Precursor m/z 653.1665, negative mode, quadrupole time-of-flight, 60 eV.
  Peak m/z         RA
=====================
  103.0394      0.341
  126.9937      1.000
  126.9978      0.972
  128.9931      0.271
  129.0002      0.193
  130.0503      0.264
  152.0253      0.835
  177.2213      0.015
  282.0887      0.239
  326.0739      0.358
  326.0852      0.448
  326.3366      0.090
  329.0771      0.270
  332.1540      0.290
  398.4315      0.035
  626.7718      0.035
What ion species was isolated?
[2M-H]-
Suggest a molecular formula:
C15H18ClNO5
Main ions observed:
282.0887 C14H17ClNO3-, 152.0253 C8H7ClN-, 130.0503 C5H8NO3-, 126.9937 C6H4ClO-, 103.0394 C4H7O3-
Exam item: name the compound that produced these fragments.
4-[2-(2-chlorophenoxy)butanoyl]morpholine-2-carboxylic acid
Putative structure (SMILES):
CCC(Oc1ccccc1Cl)C(=O)N1CCOC(C(=O)O)C1
